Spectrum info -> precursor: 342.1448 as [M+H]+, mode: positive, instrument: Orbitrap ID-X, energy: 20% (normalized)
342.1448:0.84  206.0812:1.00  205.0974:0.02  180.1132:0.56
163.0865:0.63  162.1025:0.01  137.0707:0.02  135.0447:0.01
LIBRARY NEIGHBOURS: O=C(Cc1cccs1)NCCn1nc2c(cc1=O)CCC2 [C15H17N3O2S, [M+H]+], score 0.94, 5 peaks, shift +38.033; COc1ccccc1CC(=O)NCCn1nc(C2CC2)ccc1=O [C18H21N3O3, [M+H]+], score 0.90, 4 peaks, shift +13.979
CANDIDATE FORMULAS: C18H19N3O4 (-0.1 ppm), C11H19N9O2S (-2.1 ppm), C16H24NO5P (-4.9 ppm); 28 CHNOPSFCl formulas within 5 ppm
FORMULA: C18H19N3O4
SMILES: O=C(Cc1ccc2c(c1)OCO2)NCCn1nc2c(cc1=O)CCC2
